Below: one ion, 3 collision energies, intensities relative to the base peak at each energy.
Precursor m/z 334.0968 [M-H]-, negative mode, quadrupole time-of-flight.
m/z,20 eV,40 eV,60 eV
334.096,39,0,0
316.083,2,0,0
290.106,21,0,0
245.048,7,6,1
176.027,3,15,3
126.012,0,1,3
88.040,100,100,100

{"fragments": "290.106 C15H17ClN3O-, 176.027 C10H7ClN-, 88.040 C3H6NO2-", "formula": "C16H18ClN3O3", "smiles": "Cc1nn(-c2ccc(Cl)cc2)c(C)c1CC(=O)N(C)CC(=O)O"}
